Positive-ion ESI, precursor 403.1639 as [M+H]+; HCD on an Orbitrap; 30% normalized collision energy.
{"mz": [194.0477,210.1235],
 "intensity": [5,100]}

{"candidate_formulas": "C17H24F6N2S (+0.5 ppm), C24H25ClF2O (+1.1 ppm), C19H23ClN6O2 (-1.2 ppm), C17H32Cl2O6 (-2.4 ppm); 70 CHNOPSFCl formulas within 5 ppm", "formula": "C19H23ClN6O2", "smiles": "C1(=O)NC(=O)C(C)(C2CCN(Cc3nnc(-c4ccc(Cl)cc4)n3C)CC2)N1"}
